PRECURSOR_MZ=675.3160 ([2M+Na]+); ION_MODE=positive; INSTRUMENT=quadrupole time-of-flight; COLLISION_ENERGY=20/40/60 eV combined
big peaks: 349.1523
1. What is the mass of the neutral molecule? 326.1630
2. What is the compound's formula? C19H22N2O3
